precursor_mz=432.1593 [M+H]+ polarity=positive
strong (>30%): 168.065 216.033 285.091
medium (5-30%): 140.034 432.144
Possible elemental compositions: C21H25N3O5S (+1.2 ppm), C19H27F2N3O2S2 (+1.7 ppm), C15H28Cl2F5N3O (-2.2 ppm), C24H30ClNS2 (+2.8 ppm), C14H28ClFN5O5P (+4.6 ppm); 86 CHNOPSFCl formulas within 5 ppm. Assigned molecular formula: C21H25N3O5S. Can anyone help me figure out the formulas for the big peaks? 216.033 C8H10NO4S+. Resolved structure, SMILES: CCOC(=O)c1cc(S(=O)(=O)N2CCCC2C(=O)N2CCc3ccccc32)cn1C. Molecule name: ETHYL 4-{[2-(2,3-DIHYDRO-1H-INDOLE-1-CARBONYL)PYRROLIDIN-1-YL]SULFONYL}-1-METHYL-1H-PYRROLE-2-CARBOXYLATE. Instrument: Orbitrap ID-X. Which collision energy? stepped or merged NCE 20/45/60.
